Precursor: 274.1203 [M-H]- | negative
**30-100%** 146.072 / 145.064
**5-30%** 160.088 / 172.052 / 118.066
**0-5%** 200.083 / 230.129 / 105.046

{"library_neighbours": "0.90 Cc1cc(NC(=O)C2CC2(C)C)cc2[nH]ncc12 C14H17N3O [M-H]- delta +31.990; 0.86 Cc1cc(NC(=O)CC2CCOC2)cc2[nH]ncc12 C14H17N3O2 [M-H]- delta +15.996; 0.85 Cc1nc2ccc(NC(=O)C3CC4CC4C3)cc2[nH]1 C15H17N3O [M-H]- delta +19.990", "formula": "C14H17N3O3", "fragments": "200.083 C11H10N3O-, 172.052 C9H6N3O-, 160.088 C9H10N3-, 146.072 C8H8N3-", "smiles": "COC(=O)CCCC(=O)Nc1cc(C)c2cn[nH]c2c1", "name": "methyl 4-[(4-methyl-1H-indazol-6-yl)carbamoyl]butanoate", "instrument": "Bruker timsTOF Pro 2", "collision_energy": "40 eV", "ccs": "164.0"}
